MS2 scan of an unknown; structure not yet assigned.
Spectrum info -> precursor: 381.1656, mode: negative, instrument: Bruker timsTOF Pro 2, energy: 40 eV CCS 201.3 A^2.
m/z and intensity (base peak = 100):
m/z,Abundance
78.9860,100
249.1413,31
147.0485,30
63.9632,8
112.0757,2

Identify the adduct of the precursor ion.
[M-H]-
Formula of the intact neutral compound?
C19H27FN2O3S
Proposed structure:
O=S(=O)(CC(=O)NC1CCN(Cc2ccc(F)cc2)CC1)C1CCCC1
